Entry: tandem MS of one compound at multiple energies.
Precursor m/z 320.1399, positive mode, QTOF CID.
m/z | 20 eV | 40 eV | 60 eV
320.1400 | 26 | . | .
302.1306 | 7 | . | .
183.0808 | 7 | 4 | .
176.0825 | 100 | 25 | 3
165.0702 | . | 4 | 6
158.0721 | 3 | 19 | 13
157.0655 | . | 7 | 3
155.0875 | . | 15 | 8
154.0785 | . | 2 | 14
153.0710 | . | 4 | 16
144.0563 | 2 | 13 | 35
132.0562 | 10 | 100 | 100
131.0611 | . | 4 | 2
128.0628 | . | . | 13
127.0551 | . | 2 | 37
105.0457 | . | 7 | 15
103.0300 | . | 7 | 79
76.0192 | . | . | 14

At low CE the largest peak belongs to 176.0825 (C9H10N3O+); by high CE, 132.0562 (C7H6N3+) is largest.
Adduct:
[M+H]+
Formula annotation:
C19H17N3O2
What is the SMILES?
c1(NCC(O)COc2cccc3ccccc23)ccc(C#N)cn1
